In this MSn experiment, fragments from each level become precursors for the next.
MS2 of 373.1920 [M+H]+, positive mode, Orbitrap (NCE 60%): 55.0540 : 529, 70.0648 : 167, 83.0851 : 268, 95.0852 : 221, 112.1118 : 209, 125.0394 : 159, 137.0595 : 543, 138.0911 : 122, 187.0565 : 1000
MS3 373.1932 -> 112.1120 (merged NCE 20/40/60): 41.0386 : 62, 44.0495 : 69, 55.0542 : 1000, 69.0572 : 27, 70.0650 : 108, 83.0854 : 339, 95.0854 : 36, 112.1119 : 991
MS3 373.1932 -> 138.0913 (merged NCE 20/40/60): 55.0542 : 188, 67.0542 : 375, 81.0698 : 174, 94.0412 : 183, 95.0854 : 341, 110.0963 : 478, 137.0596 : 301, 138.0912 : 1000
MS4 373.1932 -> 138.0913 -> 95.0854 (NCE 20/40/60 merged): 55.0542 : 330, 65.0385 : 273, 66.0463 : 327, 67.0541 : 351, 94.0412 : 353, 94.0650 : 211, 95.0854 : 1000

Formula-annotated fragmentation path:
C18H27F2N2O4+ -(C11H13F2NO4)-> C7H14N+
C18H27F2N2O4+ -(C10H15F2NO3)-> C8H12NO+ -(CHNO)-> C7H11+
formula	C18H26F2N2O4
smiles	COc1ccc(CNC(=O)N2CCCC(C)(OC)CC2)cc1OC(F)F
